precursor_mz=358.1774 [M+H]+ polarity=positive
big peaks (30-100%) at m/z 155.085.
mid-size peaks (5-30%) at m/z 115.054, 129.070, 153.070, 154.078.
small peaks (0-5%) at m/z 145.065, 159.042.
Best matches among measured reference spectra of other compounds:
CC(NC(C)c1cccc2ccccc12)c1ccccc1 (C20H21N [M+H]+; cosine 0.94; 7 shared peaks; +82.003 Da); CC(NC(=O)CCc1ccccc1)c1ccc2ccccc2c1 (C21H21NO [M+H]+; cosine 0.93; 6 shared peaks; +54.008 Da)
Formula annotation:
C22H22F3N
Sum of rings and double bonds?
11
Compound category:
Benzenoids > Naphthalenes
Resolved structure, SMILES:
CC(NCCCc1cccc(C(F)(F)F)c1)c1cccc2ccccc12
Which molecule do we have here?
Cinacalcet
MS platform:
Orbitrap ID-X
Collision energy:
NCE 60
